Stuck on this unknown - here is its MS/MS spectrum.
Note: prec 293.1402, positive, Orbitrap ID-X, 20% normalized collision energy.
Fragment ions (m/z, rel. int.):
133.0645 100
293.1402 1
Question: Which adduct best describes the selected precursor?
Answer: [M+H]+
Question: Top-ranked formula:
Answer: C17H16N4O
Question: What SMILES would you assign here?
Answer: Cc1cc(C)cc(C(=O)Nc2ccccc2-c2ncn[nH]2)c1
